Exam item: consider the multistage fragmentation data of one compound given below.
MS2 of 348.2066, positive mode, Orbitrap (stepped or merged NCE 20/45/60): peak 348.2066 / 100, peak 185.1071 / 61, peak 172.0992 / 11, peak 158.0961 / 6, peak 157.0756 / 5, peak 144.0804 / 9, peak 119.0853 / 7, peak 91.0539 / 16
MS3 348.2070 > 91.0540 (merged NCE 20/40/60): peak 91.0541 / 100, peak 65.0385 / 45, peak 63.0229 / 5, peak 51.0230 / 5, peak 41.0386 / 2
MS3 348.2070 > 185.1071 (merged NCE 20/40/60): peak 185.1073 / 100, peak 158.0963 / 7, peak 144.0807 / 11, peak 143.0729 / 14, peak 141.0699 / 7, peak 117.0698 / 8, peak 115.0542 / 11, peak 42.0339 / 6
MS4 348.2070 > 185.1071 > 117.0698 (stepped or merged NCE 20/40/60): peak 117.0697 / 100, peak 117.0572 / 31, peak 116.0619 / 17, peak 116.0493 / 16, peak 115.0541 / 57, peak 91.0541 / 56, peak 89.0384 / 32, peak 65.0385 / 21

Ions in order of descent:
C22H26N3O+ -(C15H19N3O)-> C7H7+
C22H26N3O+ -(C10H13NO)-> C12H13N2+ -(C3H4N2)-> C9H9+
Which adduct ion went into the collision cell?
[M+H]+
Determine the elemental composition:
C22H25N3O
Name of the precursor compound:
N-{2-[4-(1-methyl-1H-pyrazol-5-yl)phenyl]ethyl}-2-phenylbutanamide
Any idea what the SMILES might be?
CCC(C(=O)NCCc1ccc(-c2ccnn2C)cc1)c1ccccc1
